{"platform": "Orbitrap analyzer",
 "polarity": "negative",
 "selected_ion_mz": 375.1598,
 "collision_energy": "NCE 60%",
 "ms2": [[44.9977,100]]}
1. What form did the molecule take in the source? [M+HCOO]-
2. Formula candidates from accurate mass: C15H26N2O4S (+0.8 ppm), C15H24ClFN4O (-2.0 ppm), C10H27ClN6O2S (+3.4 ppm), C17H28Cl2N2 (-4.1 ppm); 24 CHNOPSFCl formulas within 5 ppm
3. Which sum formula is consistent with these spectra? C15H26N2O4S
4. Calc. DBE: 4
5. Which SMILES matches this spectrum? CC(=O)N1CCCC(C(=O)N2CCC(C)(C)S(=O)(=O)CC2)C1
